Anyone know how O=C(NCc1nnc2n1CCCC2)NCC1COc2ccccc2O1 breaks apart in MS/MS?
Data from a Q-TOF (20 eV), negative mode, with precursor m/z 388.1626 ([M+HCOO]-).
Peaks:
109.030 ... 42 "C6H5O2-"
164.072 ... 16 "C9H10NO2-"
342.158 ... 100 "C17H20N5O3-"
388.161 ... 2
CCS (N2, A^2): 195.4
